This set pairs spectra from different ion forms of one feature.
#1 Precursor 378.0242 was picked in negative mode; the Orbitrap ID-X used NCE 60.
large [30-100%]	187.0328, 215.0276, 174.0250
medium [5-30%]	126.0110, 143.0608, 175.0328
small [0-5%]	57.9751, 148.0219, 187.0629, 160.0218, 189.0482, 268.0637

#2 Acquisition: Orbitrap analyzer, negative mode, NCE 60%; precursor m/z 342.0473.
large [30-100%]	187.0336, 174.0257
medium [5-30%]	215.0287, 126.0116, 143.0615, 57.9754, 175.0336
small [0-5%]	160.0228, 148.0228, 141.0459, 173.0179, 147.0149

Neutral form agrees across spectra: 343.0548 from 378.0242 as [M+Cl]-, 343.0546 from 342.0473 as [M-H]-.
{"formula": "C17H14ClN3OS", "fragments": "from the [M-H]- precursor, 215.0287 C11H7N2OS-; 187.0336 C10H7N2S-; 174.0257 C9H6N2S-; 143.0615 C9H7N2-; 126.0116 C6H5ClN-", "smiles": "O=C(CSc1ncc(-c2ccccc2)[nH]1)Nc1cccc(Cl)c1"}
